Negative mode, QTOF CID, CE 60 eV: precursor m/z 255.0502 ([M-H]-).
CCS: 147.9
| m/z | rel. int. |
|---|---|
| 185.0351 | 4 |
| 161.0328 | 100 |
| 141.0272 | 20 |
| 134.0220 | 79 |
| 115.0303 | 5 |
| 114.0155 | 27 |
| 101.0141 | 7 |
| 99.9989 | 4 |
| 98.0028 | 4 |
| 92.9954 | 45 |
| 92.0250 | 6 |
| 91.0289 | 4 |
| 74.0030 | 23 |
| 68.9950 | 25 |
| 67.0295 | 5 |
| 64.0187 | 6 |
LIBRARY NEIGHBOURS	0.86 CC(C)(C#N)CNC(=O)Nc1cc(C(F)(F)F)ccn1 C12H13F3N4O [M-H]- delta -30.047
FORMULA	C10H7F3N4O
SMILES	O=C(Nc1cc(C(F)(F)F)ccn1)c1cc[nH]n1
